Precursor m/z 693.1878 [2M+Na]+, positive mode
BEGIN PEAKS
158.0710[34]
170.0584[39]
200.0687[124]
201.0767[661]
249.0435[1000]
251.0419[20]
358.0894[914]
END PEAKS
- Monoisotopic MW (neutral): 335.0991
- Candidate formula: C17H18FNO3S
- Calculate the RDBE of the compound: 9
- Identify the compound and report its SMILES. c1(NC(=O)C(C)S(=O)Cc2cccc(F)c2)ccccc1OC
- MS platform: Bruker timsTOF Pro 2
- CE: 40 eV
- CCS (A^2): 253.2
